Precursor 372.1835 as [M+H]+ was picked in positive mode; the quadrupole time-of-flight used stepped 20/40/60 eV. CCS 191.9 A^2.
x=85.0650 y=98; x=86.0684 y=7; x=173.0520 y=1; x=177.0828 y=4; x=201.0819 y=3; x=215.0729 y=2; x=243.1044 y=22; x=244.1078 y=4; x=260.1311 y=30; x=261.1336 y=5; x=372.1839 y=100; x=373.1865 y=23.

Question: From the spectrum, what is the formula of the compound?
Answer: C19H22FN5O2
Question: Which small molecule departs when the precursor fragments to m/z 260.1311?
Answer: C6H8O2
Question: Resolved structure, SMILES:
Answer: C(CCc1nn(-c2ccc(F)cc2)c(N)c1C#N)NC(=O)C1(C)CCCO1
